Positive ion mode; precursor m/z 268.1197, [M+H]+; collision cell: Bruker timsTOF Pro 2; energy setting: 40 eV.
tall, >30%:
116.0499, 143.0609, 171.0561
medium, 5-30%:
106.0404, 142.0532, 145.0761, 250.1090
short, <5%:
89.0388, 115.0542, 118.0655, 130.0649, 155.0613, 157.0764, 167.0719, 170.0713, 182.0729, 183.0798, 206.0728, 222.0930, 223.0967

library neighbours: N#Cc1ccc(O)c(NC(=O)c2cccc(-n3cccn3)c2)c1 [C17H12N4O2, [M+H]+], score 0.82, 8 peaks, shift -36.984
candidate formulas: C14H13N5O (+1.5 ppm), C14H21NS2 (+3.3 ppm), C9H19FN3O3P (-8.9 ppm); 16 CHNOPSFCl formulas within 10 ppm
formula: C14H13N5O
smiles: Cc1c[nH]nc1NC(=O)c1cccc(-n2cccn2)c1
